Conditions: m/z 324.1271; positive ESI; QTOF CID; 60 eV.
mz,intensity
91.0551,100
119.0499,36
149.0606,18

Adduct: [M+H]+
Formula: C16H21NO4S
Precursor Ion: C16H22NO4S+
Fragments: 149.0606 C9H9O2+, 119.0499 C8H7O+, 91.0551 C7H7+
Diagnostic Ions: 91.0551 = benzyl/tropylium
Rdbe: 7
Groups: ester, sulfone, methoxy, tertiary amine, benzene ring
Smiles: COC(=O)c1ccccc1CN(C1CC1)C1CCS(=O)(=O)C1
